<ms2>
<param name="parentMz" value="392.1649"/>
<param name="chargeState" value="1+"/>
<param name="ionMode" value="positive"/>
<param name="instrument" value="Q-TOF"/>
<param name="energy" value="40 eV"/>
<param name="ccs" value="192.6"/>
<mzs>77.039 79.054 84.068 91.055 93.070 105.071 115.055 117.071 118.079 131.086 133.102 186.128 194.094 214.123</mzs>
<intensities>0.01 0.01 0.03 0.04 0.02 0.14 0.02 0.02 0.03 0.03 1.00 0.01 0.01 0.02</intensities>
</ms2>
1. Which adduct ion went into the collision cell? [M+H]+
2. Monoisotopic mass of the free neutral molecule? 391.1566
3. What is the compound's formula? C19H25N3O4S
4. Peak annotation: 133.102 C10H13+, 84.068 C4H8N2+
5. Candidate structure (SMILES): Cc1cc(C(=O)N2CCN(S(=O)(=O)c3c(C)c(C)cc(C)c3C)CC2)on1
